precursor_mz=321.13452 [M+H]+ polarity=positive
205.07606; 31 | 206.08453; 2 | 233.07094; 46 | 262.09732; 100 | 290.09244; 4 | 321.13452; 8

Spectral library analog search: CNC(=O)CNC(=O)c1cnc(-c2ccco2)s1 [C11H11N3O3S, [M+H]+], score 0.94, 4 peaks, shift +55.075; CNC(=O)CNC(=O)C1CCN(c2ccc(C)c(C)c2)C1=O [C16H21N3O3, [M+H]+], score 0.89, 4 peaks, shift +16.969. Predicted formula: C18H16N4O2. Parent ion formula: C18H17N4O2+. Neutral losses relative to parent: CH5N (methylamine) to 290.09244. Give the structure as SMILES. CNC(=O)CNC(=O)c1cc(-c2ccccn2)nc2ccccc12. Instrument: Orbitrap ID-X. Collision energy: NCE 30.
